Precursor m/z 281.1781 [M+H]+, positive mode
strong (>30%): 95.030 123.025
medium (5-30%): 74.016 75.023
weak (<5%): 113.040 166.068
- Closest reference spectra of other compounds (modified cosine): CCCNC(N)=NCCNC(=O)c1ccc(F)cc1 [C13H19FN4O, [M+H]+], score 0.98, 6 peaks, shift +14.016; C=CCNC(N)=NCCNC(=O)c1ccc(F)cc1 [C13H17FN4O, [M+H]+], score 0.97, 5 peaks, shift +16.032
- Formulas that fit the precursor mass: C14H21FN4O (+3.2 ppm), C14H29FS2 (+4.8 ppm), C9H24N6O2S (+9.6 ppm); 14 CHNOPSFCl formulas within 10 ppm
- So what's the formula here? C14H21FN4O
- Molecular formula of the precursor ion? C14H22FN4O+
- Major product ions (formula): 123.025 C7H4FO+; 95.030 C6H4F+; 75.023 C6H3+
- Substructure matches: amide, guanidine, benzene ring, aryl fluoride
- Annotation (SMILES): CC(C)CNC(N)=NCCNC(=O)c1ccc(F)cc1
- Instrument: Bruker timsTOF Pro 2
- Which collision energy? 60 eV
